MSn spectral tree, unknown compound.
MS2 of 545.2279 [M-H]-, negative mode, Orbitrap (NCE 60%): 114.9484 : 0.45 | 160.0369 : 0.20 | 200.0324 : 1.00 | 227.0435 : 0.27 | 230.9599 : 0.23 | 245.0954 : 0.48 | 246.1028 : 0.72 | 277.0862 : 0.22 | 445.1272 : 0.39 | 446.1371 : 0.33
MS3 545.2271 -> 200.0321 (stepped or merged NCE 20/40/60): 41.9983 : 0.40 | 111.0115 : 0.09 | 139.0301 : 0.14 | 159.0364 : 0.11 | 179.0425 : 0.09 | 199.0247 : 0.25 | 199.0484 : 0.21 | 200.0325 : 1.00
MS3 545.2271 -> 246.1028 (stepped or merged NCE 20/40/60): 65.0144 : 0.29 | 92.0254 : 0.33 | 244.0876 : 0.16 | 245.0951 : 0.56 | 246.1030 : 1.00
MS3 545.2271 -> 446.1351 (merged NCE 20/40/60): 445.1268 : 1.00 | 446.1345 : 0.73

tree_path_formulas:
C30H28F3N6O- -(C14H16F3N3O)-> C16H12N3-
Q: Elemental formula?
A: C30H29F3N6O
Q: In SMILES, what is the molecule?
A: CCc1ccc(C(=O)Nc2cc(CN3CCN(C)CC3)cc(C(F)(F)F)c2)cc1C#Cc1cnc2ccnn2c1
